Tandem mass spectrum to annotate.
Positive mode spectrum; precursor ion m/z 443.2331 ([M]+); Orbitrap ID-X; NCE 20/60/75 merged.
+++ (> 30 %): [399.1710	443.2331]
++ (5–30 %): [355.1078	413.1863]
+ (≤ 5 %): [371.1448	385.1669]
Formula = C28H31N2O3+
Smiles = CCN(CC)c1ccc2c(-c3ccccc3C(=O)O)c3ccc(=[N+](CC)CC)cc-3oc2c1
Name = Rhodamine B cation
